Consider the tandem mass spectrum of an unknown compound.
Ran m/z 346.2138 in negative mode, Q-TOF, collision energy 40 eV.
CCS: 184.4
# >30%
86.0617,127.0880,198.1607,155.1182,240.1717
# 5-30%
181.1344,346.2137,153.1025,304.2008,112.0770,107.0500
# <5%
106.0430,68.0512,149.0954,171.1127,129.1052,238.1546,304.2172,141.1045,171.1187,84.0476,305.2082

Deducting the [M-H]- adduct from the precursor gives 346.2138 + 1.0073 = 347.2211 Da.
10 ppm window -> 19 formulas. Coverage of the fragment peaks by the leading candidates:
C19H29N3O3 +0.5 ppm, 99%
C12H26FN9O2 +5.0 ppm, 99%
C15H25N9O +8.3 ppm, 98%
Explained-intensity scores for C19H29N3O3 and C12H26FN9O2 are indistinguishable; the molecular formula is C19H29N3O3 (+0.5 ppm, RDBE 7).
My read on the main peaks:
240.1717 C12H22N3O2-, loss of C7H6O
198.1607 C10H20N3O-, loss of C9H8O2
181.1344 C10H17N2O-, loss of C9H11NO2
155.1182 C8H15N2O-, loss of C11H13NO2
153.1025 C8H13N2O-, loss of C11H15NO2
127.0880 C6H11N2O-, loss of C13H17NO2
86.0617 C4H8NO-, loss of C15H20N2O2
Product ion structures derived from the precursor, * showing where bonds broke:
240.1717 *C(C)(C)C(=O)NCCN1CCN(C(C)=O)CC1
198.1607 *N1CCN(CCNC(=O)C(*)(C)C)CC1
155.1182 *CCN1CCN(C(C)=O)CC1
153.1025 *CCN1CCN(C(C)=O)CC1
The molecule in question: N-[2-(4-acetylpiperazin-1-yl)ethyl]-3-(4-hydroxyphenyl)-2,2-dimethylpropanamide (C19H29N3O3), SMILES CC(C)(Cc1ccc(O)cc1)C(=O)NCCN1CCN(C(C)=O)CC1.
